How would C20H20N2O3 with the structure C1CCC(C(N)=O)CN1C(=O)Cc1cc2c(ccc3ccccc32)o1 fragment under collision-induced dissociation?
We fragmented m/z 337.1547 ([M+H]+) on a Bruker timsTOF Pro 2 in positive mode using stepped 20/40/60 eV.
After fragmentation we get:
major at m/z 153.0705; 181.0660; 209.0608.
moderate at m/z 84.0814; 112.0766; 129.1031; 152.0632; 221.0603; 320.1279; 337.1555.
minor at m/z 151.0561; 292.1329.
